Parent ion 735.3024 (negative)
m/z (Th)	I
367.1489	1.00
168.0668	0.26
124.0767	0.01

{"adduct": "[2M-H]-", "neutral_mass": "368.1548", "formula": "C18H22F2N2O4", "smiles": "O=C(O)C1CCC(NC(=O)N2CCOC(c3ccc(F)c(F)c3)C2)CC1", "name": "4-{[2-(3,4-difluorophenyl)morpholine-4-carbonyl]amino}cyclohexane-1-carboxylic acid", "instrument": "Bruker timsTOF Pro 2", "collision_energy": "stepped 20/40/60 eV", "ccs": "269.9"}
